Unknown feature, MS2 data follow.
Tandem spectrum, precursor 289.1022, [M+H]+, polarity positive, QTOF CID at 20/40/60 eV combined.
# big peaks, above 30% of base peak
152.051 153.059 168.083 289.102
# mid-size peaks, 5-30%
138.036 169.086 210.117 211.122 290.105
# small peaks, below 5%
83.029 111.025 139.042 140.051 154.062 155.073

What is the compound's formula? C12H17FN2O3S. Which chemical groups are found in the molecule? methoxy, aniline nitrogen, sulfonamide, benzene ring, piperazine, aryl fluoride. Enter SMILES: COc1cc(F)ccc1N1CCN(S(C)(=O)=O)CC1.
